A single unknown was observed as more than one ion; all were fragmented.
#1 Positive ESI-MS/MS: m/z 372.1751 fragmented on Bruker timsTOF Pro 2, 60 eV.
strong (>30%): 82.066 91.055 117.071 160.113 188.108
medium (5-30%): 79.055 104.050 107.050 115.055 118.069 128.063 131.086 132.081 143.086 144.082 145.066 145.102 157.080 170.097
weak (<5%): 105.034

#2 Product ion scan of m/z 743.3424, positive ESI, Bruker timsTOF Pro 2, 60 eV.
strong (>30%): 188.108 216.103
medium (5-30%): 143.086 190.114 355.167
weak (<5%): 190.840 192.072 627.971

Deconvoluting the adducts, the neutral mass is 371.1678 from 372.1751 as [M+H]+; 371.1676 from 743.3424 as [2M+H]+.
Question: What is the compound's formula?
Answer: C20H25N3O2S
Question: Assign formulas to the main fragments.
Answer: from the [2M+H]+ precursor, 216.103 C13H14NO2+; 188.108 C12H14NO+; 143.086 C11H11+
Question: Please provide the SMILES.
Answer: CC(C)(C)c1cnc(NC(=O)C(c2ccccc2)N2CCCCC2=O)s1
